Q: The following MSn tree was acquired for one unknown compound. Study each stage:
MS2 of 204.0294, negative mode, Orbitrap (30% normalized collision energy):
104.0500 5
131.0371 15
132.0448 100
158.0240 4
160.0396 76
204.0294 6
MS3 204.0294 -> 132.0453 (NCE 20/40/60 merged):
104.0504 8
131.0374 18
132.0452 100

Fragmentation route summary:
C10H6NO4- -(C2O3)-> C8H6NO-
Name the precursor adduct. [M-H]-. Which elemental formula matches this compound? C10H7NO4. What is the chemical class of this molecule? Pyridines and derivatives. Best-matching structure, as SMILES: O=C(O)c1ccc(-c2ccco2)[nH]c1=O.
